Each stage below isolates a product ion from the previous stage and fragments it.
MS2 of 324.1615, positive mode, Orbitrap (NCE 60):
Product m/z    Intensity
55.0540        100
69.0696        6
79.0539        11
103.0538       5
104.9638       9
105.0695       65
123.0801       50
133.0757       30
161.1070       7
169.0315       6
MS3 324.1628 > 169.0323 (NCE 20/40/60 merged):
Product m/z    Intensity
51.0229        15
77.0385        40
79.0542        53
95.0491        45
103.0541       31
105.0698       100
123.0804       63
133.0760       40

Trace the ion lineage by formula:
C17H26NO3S+ -(C9H17NO)-> C8H9O2S+
Q: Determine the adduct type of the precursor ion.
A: [M+H]+
Q: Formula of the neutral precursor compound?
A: C17H25NO3S
Q: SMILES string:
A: Cc1ccc(S(=O)(=O)CC(=O)NC2CCCCCC2)cc1C
